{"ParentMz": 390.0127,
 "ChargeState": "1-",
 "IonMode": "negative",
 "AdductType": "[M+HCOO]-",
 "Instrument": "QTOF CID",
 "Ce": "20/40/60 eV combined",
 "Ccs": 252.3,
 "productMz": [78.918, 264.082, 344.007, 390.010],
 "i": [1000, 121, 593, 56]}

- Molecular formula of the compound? C12H16BrN3O2S
- SMILES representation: CN1CC(NC(=O)NCc2ccsc2Br)CCC1=O
